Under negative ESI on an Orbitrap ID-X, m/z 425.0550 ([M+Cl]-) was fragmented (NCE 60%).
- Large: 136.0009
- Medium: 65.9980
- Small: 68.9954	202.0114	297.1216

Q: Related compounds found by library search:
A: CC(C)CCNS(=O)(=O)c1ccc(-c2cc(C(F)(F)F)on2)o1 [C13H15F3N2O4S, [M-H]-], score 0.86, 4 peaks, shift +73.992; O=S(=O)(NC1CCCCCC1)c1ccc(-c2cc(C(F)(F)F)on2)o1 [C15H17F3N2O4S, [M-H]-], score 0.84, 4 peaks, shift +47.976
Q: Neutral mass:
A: 390.0861
Q: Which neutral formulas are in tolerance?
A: C16H17F3N2O4S (-1.3 ppm), C14H20ClFN6S2 (-1.9 ppm), C11H21ClF2N6OS2 (-4.8 ppm); 101 CHNOPSFCl formulas within 5 ppm
Q: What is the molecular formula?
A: C16H17F3N2O4S
Q: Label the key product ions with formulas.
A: 136.0009 C4HF3NO-, 65.9980 C3NO-
Q: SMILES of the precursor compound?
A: O=S(=O)(NCCC1=CCCCC1)c1ccc(-c2cc(C(F)(F)F)on2)o1
Q: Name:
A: N-[2-(CYCLOHEX-1-EN-1-YL)ETHYL]-5-[5-(TRIFLUOROMETHYL)-1,2-OXAZOL-3-YL]FURAN-2-SULFONAMIDE
